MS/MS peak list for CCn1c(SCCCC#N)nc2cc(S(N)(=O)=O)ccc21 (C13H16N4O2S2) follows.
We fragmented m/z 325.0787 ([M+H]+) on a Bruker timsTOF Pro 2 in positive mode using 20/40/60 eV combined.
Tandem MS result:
"149.018","0.22" "150.025","0.35" "165.012","0.05" "176.040","0.03" [C9H8N2S+]
"177.048","0.08" [C9H9N2S+] "178.055","0.09" [C9H10N2S+] "204.072","0.03" [C11H12N2S+] "228.998","0.20" [C7H7N3O2S2+]
"230.005","0.30" [C7H8N3O2S2+] "231.003","0.05" "244.091","0.08" [C13H14N3S+] "256.021","0.10" [C9H10N3O2S2+]
"257.028","0.10" [C9H11N3O2S2+] "258.036","0.27" [C9H12N3O2S2+] "259.035","0.05" "325.079","1.00" [C13H17N4O2S2+]
CCS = 175.7
